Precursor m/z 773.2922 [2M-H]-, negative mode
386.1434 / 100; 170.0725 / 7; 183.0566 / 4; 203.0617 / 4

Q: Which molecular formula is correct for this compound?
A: C22H18FN5O
Q: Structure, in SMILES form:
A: C(=O)(Nc1ccc(-c2cncnc2)cc1)C1CCN(c2ccc(C#N)cc2F)C1
Q: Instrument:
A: Bruker timsTOF Pro 2
Q: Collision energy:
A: stepped 20/40/60 eV
Q: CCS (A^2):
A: 284.9
